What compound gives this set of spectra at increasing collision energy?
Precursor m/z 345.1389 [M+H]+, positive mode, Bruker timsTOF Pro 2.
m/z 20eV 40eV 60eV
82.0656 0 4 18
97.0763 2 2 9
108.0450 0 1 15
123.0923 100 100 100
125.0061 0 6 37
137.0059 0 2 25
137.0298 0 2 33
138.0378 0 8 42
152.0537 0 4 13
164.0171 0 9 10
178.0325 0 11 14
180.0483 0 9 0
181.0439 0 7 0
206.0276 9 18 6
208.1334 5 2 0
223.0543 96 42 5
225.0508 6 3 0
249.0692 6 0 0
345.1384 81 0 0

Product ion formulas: 223.0543 C10H11N2O2S+, 206.0276 C10H8NO2S+, 178.0325 C9H8NOS+, 152.0537 C8H10NS+, 138.0378 C7H8NS+, 137.0298 C7H7NS+, 123.0923 C7H11N2+. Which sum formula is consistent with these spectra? C17H20N4O2S. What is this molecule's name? N-[1-(1,5-dimethyl-1H-pyrazol-4-yl)ethyl]-4-methyl-2-(5-methylfuran-2-yl)-1,3-thiazole-5-carboxamide. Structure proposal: Cc1ccc(-c2nc(C)c(C(=O)NC(C)c3cnn(C)c3C)s2)o1.
